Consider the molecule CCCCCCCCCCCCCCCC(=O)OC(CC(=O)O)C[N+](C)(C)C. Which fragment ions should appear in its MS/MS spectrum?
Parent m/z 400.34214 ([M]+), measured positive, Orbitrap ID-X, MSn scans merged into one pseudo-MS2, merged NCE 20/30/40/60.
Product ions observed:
85.02819 (100) C4H5O2+
400.34251 (22) C23H46NO4+
60.08060 (13) C3H10N+
144.10184 (6) C7H14NO2+
57.03335 (5) C3H5O+
57.06979 (4) C4H9+
341.26875 (3) C20H37O4+
84.08072 (3) C5H10N+
